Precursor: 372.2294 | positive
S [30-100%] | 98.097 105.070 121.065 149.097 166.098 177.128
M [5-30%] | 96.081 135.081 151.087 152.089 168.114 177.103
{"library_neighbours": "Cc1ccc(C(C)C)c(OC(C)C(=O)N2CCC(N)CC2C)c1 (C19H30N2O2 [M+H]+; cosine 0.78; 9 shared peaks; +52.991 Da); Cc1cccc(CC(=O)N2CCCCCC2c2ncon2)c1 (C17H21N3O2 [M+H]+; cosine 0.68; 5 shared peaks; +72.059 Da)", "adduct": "[M+H]+", "candidate_formulas": "C21H29N3O3 (+3.3 ppm), C19H26FN7 (-3.4 ppm), C15H34FN3O4S (-8.8 ppm); 42 CHNOPSFCl formulas within 10 ppm", "formula": "C21H29N3O3", "fragments": "177.128 C12H17O+; 166.098 C8H12N3O+; 149.097 C10H13O+; 135.081 C9H11O+; 121.065 C8H9O+; 105.070 C8H9+; 98.097 C6H12N+; 96.081 C6H10N+", "rdbe": "9", "groups": "amide, benzene ring", "smiles": "O=C(C(C)Oc1cc(C)ccc1C(C)C)N1CCCCCC1c1ncon1", "instrument": "Bruker timsTOF Pro 2", "collision_energy": "40 eV", "ccs": "189.1"}
